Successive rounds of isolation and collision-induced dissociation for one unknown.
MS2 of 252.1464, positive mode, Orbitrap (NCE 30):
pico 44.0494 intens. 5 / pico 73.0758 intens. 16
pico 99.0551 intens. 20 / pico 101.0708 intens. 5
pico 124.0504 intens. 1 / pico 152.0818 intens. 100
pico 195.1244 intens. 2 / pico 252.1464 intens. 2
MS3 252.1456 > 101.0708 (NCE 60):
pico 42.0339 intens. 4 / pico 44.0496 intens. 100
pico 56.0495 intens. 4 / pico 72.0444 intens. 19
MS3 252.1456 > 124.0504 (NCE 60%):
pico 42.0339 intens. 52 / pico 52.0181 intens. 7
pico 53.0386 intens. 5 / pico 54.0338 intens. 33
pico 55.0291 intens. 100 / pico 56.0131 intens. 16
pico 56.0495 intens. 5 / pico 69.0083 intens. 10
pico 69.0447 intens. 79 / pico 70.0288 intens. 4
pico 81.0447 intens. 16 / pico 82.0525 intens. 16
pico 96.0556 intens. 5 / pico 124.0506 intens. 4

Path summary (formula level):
C11H18N5O2+ -(C7H9N3O)-> C4H9N2O+
C11H18N5O2+ -(C6H12N2O)-> C5H6N3O+
ADDUCT: [M+H]+
FORMULA: C11H17N5O2
SMILES: CCc1nn(C)cc1NC(=O)N1CCNC(=O)C1
